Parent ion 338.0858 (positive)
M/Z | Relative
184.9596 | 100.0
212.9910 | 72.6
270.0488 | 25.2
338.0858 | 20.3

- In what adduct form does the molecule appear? [M+H]+
- Neutral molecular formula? C15H20BrN3O
- List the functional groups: secondary amine; benzene ring; imidazole; aryl bromide
- Report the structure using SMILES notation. CCOc1ccc(CNCCCn2ccnc2)cc1Br
- MS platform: Orbitrap ID-X
- Collision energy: NCE 20/30/60 merged
